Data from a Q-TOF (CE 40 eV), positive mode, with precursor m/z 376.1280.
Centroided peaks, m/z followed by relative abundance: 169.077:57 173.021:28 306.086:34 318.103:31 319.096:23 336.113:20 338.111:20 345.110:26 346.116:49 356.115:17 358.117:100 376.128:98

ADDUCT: [M+H]+
CANDIDATE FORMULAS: C19H16F3N3O2 (+3.4 ppm), C14H17ClF3N7 (+5.6 ppm), C22H13N7 (-6.7 ppm), C13H21F4N3O3S (-8.7 ppm), C13H21ClF3N3O4 (+9.2 ppm); 108 CHNOPSFCl formulas within 10 ppm
FORMULA: C19H16F3N3O2
GROUPS: amide; benzene ring; imidazole; trifluoromethyl
SMILES: O=C(Nc1ccc2[nH]c(C3CCCO3)nc2c1)c1ccccc1C(F)(F)F
